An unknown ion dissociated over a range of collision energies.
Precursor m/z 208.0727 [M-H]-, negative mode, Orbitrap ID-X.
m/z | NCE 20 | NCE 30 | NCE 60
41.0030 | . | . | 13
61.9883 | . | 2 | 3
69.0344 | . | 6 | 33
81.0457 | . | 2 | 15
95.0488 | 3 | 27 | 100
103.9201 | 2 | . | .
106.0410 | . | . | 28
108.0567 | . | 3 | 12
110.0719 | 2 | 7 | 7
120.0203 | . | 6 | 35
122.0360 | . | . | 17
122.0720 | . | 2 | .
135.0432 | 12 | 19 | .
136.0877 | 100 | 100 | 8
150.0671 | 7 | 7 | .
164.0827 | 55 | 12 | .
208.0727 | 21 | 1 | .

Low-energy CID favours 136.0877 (C7H10N3-), whereas high-energy CID favours 95.0488 (C4H5N3-).
Assigned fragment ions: 164.0827 C8H10N3O-; 136.0877 C7H10N3-; 135.0432 C6H5N3O-; 122.0360 C5H4N3O-; 120.0203 C5H2N3O-; 108.0567 C5H6N3-; 106.0410 C5H4N3-; 95.0488 C4H5N3-
Give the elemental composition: C9H11N3O3
Connectivity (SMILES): N1(CC(=O)O)C(=O)CCn2nc(C)cc21
